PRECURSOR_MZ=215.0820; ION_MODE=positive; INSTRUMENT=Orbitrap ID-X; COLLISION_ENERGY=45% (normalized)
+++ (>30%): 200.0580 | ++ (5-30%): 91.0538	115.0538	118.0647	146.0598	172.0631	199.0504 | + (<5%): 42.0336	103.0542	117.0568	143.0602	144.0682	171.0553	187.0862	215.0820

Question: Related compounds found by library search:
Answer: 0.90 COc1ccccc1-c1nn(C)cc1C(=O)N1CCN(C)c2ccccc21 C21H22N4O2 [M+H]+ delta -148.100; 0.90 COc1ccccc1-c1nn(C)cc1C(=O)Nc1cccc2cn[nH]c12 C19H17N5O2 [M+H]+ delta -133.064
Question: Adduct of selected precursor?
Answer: [M+H-H2O]+
Question: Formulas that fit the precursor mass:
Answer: C12H12N2O3 (+2.1 ppm), C9H13FN2O4 (-2.8 ppm), C10H14F2N2S (+3.1 ppm), C9H16ClF3O (+4.8 ppm), C10H17O4P (-5.0 ppm); 6 CHNOPSFCl formulas within 5 ppm
Question: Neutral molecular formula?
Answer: C12H12N2O3
Question: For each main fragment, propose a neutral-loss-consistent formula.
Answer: 200.0580 C11H8N2O2+, 199.0504 C11H7N2O2+, 172.0631 C10H8N2O+, 171.0553 C10H7N2O+, 91.0538 C7H7+
Question: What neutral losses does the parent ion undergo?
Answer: CH3 (a methyl radical) to 200.0580
Question: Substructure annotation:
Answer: carboxylic acid, methoxy, benzene ring, pyrazole
Question: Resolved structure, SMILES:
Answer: c1(OC)ccccc1-c1nn(C)cc1C(=O)O
